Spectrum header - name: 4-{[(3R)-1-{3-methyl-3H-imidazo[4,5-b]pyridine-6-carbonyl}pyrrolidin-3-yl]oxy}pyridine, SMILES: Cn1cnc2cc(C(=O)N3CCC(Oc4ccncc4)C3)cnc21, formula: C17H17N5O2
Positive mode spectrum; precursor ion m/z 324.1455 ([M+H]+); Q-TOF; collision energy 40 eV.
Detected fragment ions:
HIGH (> 30 %): 96.0445 [C5H6NO+]	160.0513 [C8H6N3O+]
MID (5–30 %): 132.0562 [C7H6N3+]	229.1087 [C12H13N4O+]
LOW (≤ 5 %): 162.0669 [C8H8N3O+]
CCS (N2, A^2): 180.8
